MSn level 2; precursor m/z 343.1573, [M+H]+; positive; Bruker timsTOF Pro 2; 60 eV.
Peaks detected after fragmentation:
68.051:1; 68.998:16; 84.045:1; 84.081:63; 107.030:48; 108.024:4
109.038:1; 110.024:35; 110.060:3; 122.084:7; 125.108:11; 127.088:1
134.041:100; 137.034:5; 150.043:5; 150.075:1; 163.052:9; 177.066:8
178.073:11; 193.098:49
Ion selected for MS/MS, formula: C18H20FN4O2+. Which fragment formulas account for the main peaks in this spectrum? 193.098 C10H13N2O2+, 178.073 C9H10N2O2+, 177.066 C9H9N2O2+, 150.043 C7H6N2O2+, 134.041 C8H5FN+, 125.108 C7H13N2+, 122.084 C7H10N2+, 107.030 C7H4F+. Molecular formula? C18H19FN4O2. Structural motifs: amide, nitrile, benzene ring, pyrimidine, aryl fluoride. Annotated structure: Cc1nc(C(C)(C)C)[nH]c(=O)c1C(=O)NCc1ccc(C#N)cc1F.
